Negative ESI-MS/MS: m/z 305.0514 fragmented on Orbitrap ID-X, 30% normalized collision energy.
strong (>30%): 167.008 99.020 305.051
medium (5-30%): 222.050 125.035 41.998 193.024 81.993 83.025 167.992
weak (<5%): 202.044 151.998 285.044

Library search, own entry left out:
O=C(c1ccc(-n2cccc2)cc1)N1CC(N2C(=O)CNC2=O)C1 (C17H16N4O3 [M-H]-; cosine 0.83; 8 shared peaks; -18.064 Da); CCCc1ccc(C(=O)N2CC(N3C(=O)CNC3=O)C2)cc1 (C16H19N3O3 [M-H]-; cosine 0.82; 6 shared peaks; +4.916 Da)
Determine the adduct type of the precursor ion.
[M-H]-
Molecular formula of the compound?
C13H11FN4O2S
Fragment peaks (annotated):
222.050 C10H9FN3S-, 167.008 C7H4FN2S-, 125.035 C5H5N2O2-, 99.020 C3H3N2O2-, 41.998 CNO-
Anyone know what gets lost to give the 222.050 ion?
C3HNO2
List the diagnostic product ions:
41.998 = cyanate
Which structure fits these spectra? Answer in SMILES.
O=C1CNC(=O)N1C1CN(c2nc3c(F)cccc3s2)C1
Putative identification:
3-[1-(4-Fluoro-1,3-benzothiazol-2-yl)azetidin-3-yl]imidazolidine-2,4-dione
